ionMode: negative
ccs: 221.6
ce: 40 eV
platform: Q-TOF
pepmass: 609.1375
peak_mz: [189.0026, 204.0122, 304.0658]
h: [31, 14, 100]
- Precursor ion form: [2M-H]-
- Exact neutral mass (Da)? 305.0733
- Composition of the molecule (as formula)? C12H16FNO5S
- Write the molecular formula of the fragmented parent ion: C24H31F2N2O10S2-
- Interpreted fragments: 304.0658 C12H15FNO5S-, 189.0026 C7H6FO3S-
- Proposed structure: COc1cc(S(=O)(=O)NC(C(=O)O)C(C)C)ccc1F
